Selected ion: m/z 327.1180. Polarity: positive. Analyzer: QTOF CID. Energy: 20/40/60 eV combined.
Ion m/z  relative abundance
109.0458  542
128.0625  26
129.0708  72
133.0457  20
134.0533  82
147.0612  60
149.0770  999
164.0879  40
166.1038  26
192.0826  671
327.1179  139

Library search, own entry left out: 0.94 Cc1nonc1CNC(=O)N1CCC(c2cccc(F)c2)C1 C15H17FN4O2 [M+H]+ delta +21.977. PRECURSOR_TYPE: [M+H]+. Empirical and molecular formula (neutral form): C15H19FN2O3S. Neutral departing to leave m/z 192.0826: C4H9NO2S. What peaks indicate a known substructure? 109.0458 = fluorobenzyl. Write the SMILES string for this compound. O=C(NC1CCS(=O)(=O)C1)N1CCC(c2cccc(F)c2)C1. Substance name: N-(1,1-dioxo-1lambda6-thiolan-3-yl)-3-(3-fluorophenyl)pyrrolidine-1-carboxamide.
